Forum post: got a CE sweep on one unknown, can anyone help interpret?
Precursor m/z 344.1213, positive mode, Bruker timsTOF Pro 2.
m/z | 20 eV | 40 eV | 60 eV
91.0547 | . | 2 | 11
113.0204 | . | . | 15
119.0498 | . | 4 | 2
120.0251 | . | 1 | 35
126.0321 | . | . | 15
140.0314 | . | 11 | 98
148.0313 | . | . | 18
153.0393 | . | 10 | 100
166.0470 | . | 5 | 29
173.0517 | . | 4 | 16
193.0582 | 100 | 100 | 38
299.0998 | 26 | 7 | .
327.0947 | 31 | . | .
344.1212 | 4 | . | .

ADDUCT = [M+H]+
FRAGMENTS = 327.0947 C18H13F2N2O2+, 299.0998 C17H13F2N2O+, 193.0582 C10H7F2N2+, 113.0204 C6H3F2+, 91.0547 C7H7+
FORMULA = C18H15F2N3O2
NAME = 2-(3-{[1-(2,6-difluorophenyl)-1H-pyrazol-3-yl]methoxy}phenyl)acetamide
SMILES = NC(=O)Cc1cccc(OCc2ccn(-c3c(F)cccc3F)n2)c1
